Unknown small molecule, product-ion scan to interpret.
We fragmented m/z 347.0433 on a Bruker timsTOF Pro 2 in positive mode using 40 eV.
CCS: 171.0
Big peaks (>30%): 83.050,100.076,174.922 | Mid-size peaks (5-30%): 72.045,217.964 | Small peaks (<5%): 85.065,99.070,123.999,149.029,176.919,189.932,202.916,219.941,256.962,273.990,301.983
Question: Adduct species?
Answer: [M+H]+
Question: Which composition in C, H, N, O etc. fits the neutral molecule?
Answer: C13H19BrN2O2S
Question: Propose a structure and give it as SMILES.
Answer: CN(C)C(C(=O)NCC1CCCO1)c1cc(Br)cs1
Question: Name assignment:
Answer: 2-(4-bromothiophen-2-yl)-2-(dimethylamino)-N-[(oxolan-2-yl)methyl]acetamide
